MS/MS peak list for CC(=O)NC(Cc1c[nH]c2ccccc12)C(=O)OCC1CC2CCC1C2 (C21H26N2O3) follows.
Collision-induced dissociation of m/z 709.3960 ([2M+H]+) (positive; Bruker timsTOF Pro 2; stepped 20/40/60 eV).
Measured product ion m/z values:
130.064 (I=4) C9H8N+
146.062 (I=3)
159.092 (I=8) C10H11N2+
188.072 (I=26) C11H10NO2+
201.102 (I=19) C12H13N2O+
205.100 (I=12)
229.098 (I=13) C13H13N2O2+
229.103 (I=7)
247.107 (I=47) C13H15N2O3+
355.202 (I=100) C21H27N2O3+
